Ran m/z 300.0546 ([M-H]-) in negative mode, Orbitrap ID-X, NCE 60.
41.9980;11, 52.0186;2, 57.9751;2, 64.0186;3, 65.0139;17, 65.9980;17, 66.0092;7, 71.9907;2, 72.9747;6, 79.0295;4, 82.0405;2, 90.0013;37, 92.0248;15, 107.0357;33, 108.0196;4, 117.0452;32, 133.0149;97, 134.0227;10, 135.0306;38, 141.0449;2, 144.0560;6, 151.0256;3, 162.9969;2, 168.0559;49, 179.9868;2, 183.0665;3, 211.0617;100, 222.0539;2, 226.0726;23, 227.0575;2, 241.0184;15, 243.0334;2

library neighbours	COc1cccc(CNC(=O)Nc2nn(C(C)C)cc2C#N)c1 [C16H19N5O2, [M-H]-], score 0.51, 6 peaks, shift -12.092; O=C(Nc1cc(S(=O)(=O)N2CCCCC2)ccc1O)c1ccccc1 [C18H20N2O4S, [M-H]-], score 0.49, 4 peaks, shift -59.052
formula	C13H11N5O2S
fragments	211.0617 C11H7N4O-, 135.0306 C5H3N4O-, 133.0149 C5HN4O-, 107.0357 C4H3N4-, 90.0013 C2H4NOS-
diagnostic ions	41.9980 = cyanate
groups	amide; thioether; benzene ring; pyrazole; pyrimidine
smiles	NC(=O)CSc1nc2[nH]ncc2c(=O)n1-c1ccccc1
